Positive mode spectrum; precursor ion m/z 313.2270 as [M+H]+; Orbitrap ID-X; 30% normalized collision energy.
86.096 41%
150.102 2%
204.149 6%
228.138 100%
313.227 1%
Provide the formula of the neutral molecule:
C20H28N2O
Top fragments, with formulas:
228.138 C15H18NO+, 86.096 C5H12N+
Double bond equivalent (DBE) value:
8
Substructures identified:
tertiary amine, benzene ring, pyridine, piperidine
Q: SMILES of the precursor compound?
CCCCc1ccc2[nH]c(C)c(CN3CCCCC3)c(=O)c2c1
